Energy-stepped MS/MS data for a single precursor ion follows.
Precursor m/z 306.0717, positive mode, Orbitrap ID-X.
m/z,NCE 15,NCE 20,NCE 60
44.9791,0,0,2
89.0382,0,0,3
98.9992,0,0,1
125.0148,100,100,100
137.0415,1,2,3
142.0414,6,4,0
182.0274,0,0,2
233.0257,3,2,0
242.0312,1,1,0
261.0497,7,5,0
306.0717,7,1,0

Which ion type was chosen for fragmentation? [M+H]+
Molecular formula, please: C16H16ClNOS
Can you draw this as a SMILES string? Cc1ccc(SCC(=O)NCc2ccc(Cl)cc2)cc1
Name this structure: N-(4-chlorobenzyl)-2-[(4-methylphenyl)sulfanyl]acetamide
